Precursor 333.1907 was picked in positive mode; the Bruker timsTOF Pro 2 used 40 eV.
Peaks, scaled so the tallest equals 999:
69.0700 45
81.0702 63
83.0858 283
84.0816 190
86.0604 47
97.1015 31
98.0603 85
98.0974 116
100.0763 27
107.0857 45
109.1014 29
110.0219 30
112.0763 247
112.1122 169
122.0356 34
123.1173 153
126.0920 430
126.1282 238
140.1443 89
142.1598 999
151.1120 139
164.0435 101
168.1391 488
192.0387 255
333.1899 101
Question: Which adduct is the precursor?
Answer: [M+H]+
Question: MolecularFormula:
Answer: C15H23F3N4O
Question: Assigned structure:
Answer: C1CC(C(C)C)CCN(C(=O)Nc2cnn(CC(F)(F)F)c2)C1
